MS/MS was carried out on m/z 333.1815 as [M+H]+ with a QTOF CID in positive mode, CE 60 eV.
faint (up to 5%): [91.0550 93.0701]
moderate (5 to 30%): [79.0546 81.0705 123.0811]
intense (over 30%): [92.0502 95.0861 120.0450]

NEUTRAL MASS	332.1736
PRECURSOR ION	C18H25N2O4+
FRAGMENTS	123.0811 C8H11O+, 120.0450 C7H6NO+, 95.0861 C7H11+, 93.0701 C7H9+, 92.0502 C6H6N+, 91.0550 C7H7+, 81.0705 C6H9+, 79.0546 C6H7+
FORMULA	C18H24N2O4
RDBE	8
GROUPS	carboxylic acid, amide, benzene ring
SMILES	CNC(=O)c1ccccc1NC(=O)CC1(CC(=O)O)CCCCC1
